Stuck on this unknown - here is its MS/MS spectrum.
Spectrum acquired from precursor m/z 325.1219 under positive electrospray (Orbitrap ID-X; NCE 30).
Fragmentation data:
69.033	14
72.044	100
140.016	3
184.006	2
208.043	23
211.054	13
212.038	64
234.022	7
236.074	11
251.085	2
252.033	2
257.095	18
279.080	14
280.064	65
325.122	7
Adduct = [M+H]+
Neutral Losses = C2H7N (dimethylamine or ethylamine) to 280.064
Formula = C15H20N2O4S
Rdbe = 7
Groups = ester, amide, thiophene
Smiles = CCOC(=O)c1c(NC(=O)C2CC2)sc(C(=O)N(C)C)c1C
